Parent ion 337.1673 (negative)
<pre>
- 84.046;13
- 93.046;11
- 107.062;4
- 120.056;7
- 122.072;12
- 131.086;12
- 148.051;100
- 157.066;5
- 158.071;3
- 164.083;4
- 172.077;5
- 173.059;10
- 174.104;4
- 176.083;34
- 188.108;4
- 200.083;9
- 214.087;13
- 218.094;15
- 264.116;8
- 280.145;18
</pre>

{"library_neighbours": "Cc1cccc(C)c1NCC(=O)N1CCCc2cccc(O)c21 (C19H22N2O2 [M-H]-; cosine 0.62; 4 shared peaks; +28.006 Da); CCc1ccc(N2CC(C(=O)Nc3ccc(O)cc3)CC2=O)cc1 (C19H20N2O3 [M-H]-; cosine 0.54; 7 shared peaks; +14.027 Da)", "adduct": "[M-H]-", "candidate_formulas": "C19H22N4O2 (+0.9 ppm), C14H25F3N4S (-1.9 ppm), C18H27ClN2O2 (-4.5 ppm), C13H24F2N4O4 (-5.9 ppm), C11H23FN6O5 (+9.4 ppm); 39 CHNOPSFCl formulas within 10 ppm", "formula": "C19H22N4O2", "precursor_ion": "C19H21N4O2-", "smiles": "Cc1nccc(CNC(=O)C2CCC(=O)N(C)C2c2ccccc2)n1", "instrument": "Bruker timsTOF Pro 2", "collision_energy": "40 eV", "ccs": "187.2"}
